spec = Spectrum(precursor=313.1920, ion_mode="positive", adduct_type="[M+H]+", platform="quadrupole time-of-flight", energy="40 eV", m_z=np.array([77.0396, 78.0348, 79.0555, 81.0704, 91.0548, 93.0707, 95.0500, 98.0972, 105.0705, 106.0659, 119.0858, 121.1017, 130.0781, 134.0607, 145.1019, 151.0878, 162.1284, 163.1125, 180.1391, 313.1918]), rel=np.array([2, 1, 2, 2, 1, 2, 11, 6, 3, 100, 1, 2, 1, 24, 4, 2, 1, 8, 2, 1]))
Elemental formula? C19H24N2O2
Which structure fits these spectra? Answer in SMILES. Cc1ccc(C2CC(C)CCN2C(=O)CCc2ccncc2)o1
